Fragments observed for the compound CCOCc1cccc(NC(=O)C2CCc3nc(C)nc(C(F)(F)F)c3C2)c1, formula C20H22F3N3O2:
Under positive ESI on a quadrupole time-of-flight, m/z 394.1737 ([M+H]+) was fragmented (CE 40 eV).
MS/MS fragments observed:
- Major, >30%: 215.0803
- Moderate, 5-30%: 106.0657, 134.0609, 195.0740, 213.0647, 241.0596, 348.1332
- Minor, <5%: 79.0549, 91.0548, 108.0814, 118.0658, 174.0532, 280.1248, 303.1115, 320.1379, 328.1278
CCS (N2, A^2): 196.5
